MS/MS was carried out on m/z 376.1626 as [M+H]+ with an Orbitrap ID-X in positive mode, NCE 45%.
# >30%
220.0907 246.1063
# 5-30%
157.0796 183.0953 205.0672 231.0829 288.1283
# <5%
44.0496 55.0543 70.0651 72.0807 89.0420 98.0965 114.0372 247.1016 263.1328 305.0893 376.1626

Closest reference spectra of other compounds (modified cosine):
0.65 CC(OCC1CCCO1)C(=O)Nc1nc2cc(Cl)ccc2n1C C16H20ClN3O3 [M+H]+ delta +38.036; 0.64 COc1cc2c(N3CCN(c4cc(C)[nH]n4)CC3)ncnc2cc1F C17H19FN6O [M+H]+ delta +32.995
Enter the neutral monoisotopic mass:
375.1551
Formulas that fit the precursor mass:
C14H22FN5O6 (-0.2 ppm), C18H25N5S2 (+0.5 ppm), C14H30FNO5S2 (+1.0 ppm), C12H22ClF4N7 (-2.2 ppm), C15H23F2N5O2S (+3.4 ppm); 38 CHNOPSFCl formulas within 5 ppm
Suggest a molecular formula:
C18H25N5S2
Formula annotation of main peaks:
305.0893 C14H17N4S2+, 288.1283 C14H18N5S+, 246.1063 C13H16N3S+, 231.0829 C12H13N3S+, 220.0907 C11H14N3S+, 205.0672 C10H11N3S+, 183.0953 C9H15N2S+, 157.0796 C7H13N2S+
Annotated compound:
MI-3
Write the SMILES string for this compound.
c1c(C(C)C)sc2ncnc(N3CCN(C4=NCC(C)(C)S4)CC3)c12
